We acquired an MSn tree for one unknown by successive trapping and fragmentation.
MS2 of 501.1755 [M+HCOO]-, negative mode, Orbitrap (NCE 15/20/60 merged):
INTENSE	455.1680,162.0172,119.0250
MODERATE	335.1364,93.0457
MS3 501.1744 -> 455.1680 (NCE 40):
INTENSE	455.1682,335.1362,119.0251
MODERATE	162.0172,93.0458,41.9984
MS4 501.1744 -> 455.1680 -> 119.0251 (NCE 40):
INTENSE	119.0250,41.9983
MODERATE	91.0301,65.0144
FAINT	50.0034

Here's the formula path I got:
C25H24F3N4O4- -(CH2O2)-> C24H22F3N4O2- -(C18H19F3N2O)-> C6H3N2O-
formula	C24H23F3N4O2
smiles	C1CN(C(=O)Nc2cccnc2)CCC1Cc1cccc(Oc2ccc(C(F)(F)F)cn2)c1
